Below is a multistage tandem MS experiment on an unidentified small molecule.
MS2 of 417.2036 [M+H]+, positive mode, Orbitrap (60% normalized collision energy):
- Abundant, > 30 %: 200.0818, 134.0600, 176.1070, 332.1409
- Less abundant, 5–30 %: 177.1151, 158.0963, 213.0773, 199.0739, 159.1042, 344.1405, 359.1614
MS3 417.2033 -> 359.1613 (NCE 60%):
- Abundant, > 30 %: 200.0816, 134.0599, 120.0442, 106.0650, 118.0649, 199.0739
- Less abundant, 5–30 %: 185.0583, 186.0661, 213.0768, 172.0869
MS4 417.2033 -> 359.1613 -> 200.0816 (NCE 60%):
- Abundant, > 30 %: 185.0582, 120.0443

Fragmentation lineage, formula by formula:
C23H25N6O2+ -(C3H6O)-> C20H19N6O+
formula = C23H24N6O2
smiles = CN1c2ccccc2C(=O)Nc2cnc(Nc3ccc(N4CCC(O)CC4)cc3)nc21
name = XMD16-5
